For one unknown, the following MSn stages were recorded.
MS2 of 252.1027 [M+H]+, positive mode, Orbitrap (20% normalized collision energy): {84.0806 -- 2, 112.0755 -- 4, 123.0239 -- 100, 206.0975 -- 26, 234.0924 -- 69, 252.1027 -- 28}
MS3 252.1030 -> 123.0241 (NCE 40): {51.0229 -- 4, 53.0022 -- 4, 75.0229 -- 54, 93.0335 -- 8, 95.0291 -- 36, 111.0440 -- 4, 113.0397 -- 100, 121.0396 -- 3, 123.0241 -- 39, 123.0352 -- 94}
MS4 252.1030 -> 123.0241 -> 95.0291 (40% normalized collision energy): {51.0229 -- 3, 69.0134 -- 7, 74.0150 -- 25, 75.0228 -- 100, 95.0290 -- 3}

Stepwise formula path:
C13H15FNO3+ -(C6H11NO2)-> C7H4FO+ -(CO)-> C6H4F+
- Which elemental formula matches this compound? C13H14FNO3
- Identify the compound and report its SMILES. C1CC(C(=O)O)CN(C(=O)c2ccccc2F)C1
